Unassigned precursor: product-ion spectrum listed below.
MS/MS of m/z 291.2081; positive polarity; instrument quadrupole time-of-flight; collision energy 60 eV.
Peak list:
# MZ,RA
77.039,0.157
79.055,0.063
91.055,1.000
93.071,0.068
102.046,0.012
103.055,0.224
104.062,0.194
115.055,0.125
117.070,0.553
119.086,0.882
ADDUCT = [M+H]+
FRAGMENTS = 119.086 C9H11+; 117.070 C9H9+; 91.055 C7H7+
FORMULA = C17H26N2O2
GROUPS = amide, primary amine, benzene ring
SMILES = Cc1ccc(CCN(CC2CCCO2)C(=O)C(C)N)cc1
NAME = (2R)-2-amino-N-[2-(4-methylphenyl)ethyl]-N-[(oxolan-2-yl)methyl]propanamide
